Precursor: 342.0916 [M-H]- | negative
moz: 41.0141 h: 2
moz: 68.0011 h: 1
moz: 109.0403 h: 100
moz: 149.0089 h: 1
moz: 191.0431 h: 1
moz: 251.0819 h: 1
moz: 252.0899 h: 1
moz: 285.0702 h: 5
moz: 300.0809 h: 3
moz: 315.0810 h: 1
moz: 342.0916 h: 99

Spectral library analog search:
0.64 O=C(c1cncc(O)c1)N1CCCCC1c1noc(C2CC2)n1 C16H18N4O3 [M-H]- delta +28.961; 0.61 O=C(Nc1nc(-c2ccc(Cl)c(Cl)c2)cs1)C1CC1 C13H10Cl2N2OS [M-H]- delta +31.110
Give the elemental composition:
C17H17N3O3S
Precursor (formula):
C17H16N3O3S-
Which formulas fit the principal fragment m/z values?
300.0809 C15H14N3O2S-, 285.0702 C15H13N2O2S-
Structure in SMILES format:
Cc1sc(NC(=O)C2CC2)nc1-c1ccc2c(c1)N(C)C(=O)CO2
MS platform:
Orbitrap ID-X
Energy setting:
NCE 20/45/60 merged
